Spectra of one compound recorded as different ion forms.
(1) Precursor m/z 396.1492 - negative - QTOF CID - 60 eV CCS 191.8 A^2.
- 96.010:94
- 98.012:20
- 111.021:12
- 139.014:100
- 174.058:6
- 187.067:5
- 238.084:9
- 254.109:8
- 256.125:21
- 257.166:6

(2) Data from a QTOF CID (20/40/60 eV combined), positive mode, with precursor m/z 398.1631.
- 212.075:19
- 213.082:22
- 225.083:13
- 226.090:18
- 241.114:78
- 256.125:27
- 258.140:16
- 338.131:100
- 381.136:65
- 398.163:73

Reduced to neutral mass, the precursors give 397.1565 from 396.1492 as [M-H]-, 397.1558 from 398.1631 as [M+H]+.
FORMULA	C20H20FN5O3
FRAGMENTS	from the [M-H]- precursor, 256.125 C15H15FN3-; 254.109 C15H13FN3-; 187.067 C11H8FN2-; 139.014 C5H3N2O3-; 96.010 C4H2NO2-
SMILES	O=C1CC(C(=O)N2CCC(c3nccc(-c4ccc(F)cc4)n3)CC2)NC(=O)N1
